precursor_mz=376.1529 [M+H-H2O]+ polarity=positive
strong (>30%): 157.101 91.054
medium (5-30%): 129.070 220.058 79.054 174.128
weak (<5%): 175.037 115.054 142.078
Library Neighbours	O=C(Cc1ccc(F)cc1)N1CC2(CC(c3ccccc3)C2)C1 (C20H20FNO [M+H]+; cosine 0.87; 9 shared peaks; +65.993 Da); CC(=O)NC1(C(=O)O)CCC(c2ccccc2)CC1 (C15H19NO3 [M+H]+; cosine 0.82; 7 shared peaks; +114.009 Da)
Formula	C21H22F3NO3
Diagnostic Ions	91.054 = benzyl/tropylium
Rdbe	10
Smiles	O=C(Cc1ccc(OC(F)(F)F)cc1)NC1CCC(O)(c2ccccc2)CC1
Instrument	Orbitrap ID-X
Collision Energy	30% (normalized)
